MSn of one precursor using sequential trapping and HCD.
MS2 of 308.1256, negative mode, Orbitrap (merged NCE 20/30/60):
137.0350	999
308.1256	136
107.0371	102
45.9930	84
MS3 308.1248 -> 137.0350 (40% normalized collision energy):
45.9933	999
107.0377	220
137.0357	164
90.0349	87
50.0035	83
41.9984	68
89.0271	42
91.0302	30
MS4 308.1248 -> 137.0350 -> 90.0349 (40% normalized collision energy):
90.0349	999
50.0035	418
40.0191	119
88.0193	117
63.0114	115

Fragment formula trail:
C14H18N3O5- -(C8H13NO3)-> C6H5N2O2- -(HNO2)-> C6H4N-
Adduct	[M-H]-
Formula	C14H19N3O5
Smiles	O=C(CCN1CC(O)CC1CO)Nc1ccccc1[N+](=O)[O-]
